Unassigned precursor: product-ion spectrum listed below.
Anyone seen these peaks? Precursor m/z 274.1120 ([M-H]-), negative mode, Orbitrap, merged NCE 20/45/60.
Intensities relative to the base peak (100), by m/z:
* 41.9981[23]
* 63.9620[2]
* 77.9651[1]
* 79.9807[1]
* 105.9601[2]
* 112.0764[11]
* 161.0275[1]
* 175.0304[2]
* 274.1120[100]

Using [M-H]-, the arithmetic 274.1120 + 1.0073 gives 275.1193 Da for M.
The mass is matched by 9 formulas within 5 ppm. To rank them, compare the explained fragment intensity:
C12H21NO4S +0.5 ppm, 100%
C13H14FN5O +3.8 ppm, 85%
C10H15F2N5O2 -0.4 ppm, 80%
For C12H21NO4S, m/z 63.9620 corresponds to O2S-; C13H14FN5O offers no such fragment.
Record: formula C12H21NO4S; mass accuracy +0.5 ppm; RDBE 3; chosen by fragment support.
My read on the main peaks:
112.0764 C6H10NO-, loss of C6H10O3S
41.9981 CNO-, loss of C11H20O3S; cyanate
Suggested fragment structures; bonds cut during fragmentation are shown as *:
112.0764 *NC(=O)C1CCCC1
All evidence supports C12H21NO4S with the connectivity O=C(NS(=O)(=O)CC1CCCCO1)C1CCCC1.
